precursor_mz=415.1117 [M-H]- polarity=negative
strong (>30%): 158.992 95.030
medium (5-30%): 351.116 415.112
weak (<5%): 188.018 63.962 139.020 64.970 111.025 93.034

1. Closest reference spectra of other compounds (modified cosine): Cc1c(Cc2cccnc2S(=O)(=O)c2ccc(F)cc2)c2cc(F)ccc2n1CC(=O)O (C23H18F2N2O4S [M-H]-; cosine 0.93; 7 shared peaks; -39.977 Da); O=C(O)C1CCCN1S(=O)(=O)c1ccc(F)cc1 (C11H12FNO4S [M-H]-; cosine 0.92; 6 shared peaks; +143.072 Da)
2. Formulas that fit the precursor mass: C22H14F2N6O (-1.8 ppm), C14H29N2O6PS2 (-3.6 ppm), C15H28O9S2 (+3.6 ppm), C21H21FN2O4S (-3.9 ppm), C17H25N2O6PS (+4.5 ppm); 106 CHNOPSFCl formulas within 5 ppm
3. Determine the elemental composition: C21H21FN2O4S
4. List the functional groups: carboxylic acid; sulfonamide; benzene ring; indole; aryl fluoride
5. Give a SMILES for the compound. CN(C1CCc2c(CC(=O)O)c3ccccc3n2C1)S(=O)(=O)c1ccc(F)cc1
6. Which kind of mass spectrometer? Orbitrap ID-X
7. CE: NCE 20/30/60 merged
